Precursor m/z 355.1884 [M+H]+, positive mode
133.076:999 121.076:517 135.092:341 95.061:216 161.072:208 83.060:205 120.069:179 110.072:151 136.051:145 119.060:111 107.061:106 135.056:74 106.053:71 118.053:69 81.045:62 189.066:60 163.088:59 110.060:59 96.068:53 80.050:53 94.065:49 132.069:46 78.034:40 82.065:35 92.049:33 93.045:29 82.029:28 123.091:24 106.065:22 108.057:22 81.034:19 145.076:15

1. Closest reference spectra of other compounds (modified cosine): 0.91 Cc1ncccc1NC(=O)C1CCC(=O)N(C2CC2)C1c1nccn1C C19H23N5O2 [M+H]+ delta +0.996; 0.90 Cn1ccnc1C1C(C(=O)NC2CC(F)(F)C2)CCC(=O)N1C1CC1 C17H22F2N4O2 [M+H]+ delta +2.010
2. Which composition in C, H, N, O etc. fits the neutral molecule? C18H22N6O2
3. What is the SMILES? n1ccn(C)c1C1C(C(=O)Nc2cnc(C)nc2)CCC(=O)N1C1CC1
4. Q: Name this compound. (2S,3S)-1-cyclopropyl-2-(1-methyl-1H-imidazol-2-yl)-N-(2-methylpyrimidin-5-yl)-6-oxopiperidine-3-carboxamide
5. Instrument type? Bruker timsTOF Pro 2
6. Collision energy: 60 eV
7. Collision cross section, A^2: 189.8
